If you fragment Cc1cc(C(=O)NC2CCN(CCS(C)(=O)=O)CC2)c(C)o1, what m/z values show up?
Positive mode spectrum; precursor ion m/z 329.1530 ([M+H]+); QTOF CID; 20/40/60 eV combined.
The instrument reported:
│ mz │ INTENSITY │ Ion │
│ 81.034 │ 7 │ C5H5O+ │
│ 96.081 │ 3 │ C6H10N+ │
│ 111.104 │ 2 │ C7H13N+ │
│ 123.045 │ 100 │ C7H7O2+ │
│ 136.043 │ 5 │ C4H10NO2S+ │
│ 190.090 │ 11 │ C8H16NO2S+ │
│ 206.118 │ 3 │ C12H16NO2+ │
│ 329.154 │ 63 │ C15H25N2O4S+ │
CCS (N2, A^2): 176.6
